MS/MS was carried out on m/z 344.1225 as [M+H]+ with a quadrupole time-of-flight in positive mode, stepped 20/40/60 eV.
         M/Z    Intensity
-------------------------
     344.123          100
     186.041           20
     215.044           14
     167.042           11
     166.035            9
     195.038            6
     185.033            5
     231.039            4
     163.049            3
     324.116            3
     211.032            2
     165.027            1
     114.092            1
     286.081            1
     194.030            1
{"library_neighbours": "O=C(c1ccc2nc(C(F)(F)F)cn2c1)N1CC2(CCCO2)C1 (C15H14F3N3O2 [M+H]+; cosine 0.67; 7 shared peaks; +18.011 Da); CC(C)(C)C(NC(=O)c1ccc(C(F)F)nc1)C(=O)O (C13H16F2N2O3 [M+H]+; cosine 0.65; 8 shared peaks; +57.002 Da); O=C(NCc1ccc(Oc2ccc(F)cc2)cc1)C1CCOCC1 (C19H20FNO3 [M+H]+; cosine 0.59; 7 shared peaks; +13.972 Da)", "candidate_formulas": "C8H16F3N9OS (+0.5 ppm), C15H16F3N3O3 (+2.5 ppm), C9H18F5N3O5 (-4.2 ppm), C14H24ClF2NO2S (-9.4 ppm); 71 CHNOPSFCl formulas within 10 ppm", "formula": "C15H16F3N3O3", "smiles": "COC1CC(CO)N(C(=O)c2ccc3nc(C(F)(F)F)cn3c2)C1"}
